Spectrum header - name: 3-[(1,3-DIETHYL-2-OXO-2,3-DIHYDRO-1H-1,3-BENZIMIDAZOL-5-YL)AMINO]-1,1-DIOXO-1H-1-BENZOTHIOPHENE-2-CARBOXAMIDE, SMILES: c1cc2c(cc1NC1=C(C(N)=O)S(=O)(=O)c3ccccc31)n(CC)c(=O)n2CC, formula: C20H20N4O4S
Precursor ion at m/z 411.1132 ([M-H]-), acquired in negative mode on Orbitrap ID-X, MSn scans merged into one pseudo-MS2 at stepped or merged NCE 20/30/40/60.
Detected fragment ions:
191.0606/25, 218.0713/45, 232.0869/15, 246.0661/71, 260.0817/69, 275.1051/100, 304.1440/32, 368.1049/49
